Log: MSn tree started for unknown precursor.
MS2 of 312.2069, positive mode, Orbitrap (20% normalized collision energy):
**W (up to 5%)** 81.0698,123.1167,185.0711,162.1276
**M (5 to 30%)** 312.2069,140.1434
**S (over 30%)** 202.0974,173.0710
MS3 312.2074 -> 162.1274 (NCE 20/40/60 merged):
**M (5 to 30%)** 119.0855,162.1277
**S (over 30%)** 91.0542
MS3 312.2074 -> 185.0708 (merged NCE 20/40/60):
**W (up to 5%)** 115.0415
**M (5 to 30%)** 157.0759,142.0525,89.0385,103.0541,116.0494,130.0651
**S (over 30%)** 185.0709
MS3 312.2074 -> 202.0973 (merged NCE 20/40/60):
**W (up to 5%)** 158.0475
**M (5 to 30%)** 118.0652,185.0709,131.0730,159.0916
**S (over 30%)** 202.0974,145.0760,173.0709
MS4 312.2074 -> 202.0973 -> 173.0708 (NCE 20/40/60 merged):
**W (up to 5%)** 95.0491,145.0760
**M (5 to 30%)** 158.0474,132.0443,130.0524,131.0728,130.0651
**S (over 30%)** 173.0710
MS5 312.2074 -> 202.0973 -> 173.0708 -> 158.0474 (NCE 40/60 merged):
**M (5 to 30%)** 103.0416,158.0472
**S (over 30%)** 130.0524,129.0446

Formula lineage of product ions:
C19H26N3O+ -(C8H17N)-> C11H9N2O+
C19H26N3O+ -(C8H14)-> C11H12N3O+ -(CH3N)-> C10H9N2O+ -(CH3)-> C9H6N2O+
Ionization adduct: [M+H]+. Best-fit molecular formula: C19H25N3O. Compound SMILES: Cn1ccc2ccc(NC(=O)N3CC4CCCCCCC43)cc21.
